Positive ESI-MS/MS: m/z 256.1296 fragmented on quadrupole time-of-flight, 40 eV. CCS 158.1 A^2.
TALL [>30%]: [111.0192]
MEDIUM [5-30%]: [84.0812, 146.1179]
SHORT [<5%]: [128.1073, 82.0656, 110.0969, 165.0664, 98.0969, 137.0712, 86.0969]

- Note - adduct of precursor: [M+H]+
- Monoisotopic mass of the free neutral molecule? 255.1219
- Name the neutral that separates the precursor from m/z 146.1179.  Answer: C4H2N2O2
- Give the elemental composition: C11H17N3O4
- What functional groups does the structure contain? amide; alcohol; morpholine; pyrazole
- What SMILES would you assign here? CC1(C)CN(C(=O)c2cc(=O)[nH][nH]2)CC(CO)O1
- Identity: 5-[6-(hydroxymethyl)-2,2-dimethylmorpholine-4-carbonyl]-2,3-dihydro-1H-pyrazol-3-one
